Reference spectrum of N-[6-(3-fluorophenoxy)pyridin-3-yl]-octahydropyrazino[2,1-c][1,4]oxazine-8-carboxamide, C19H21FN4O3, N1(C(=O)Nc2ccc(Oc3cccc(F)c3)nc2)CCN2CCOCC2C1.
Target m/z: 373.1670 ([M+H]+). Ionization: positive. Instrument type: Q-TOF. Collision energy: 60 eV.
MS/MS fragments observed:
strong (>30%): 119.0243 231.0572
medium (5-30%): 91.0294 95.0292 100.0755 107.0245 133.0449 137.0350 141.0578 143.1182 155.0616 158.0409 161.0650 175.0669 183.0567 185.0514 203.0619 211.0508
weak (<5%): 76.0184 122.0409
Collision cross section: 198.4
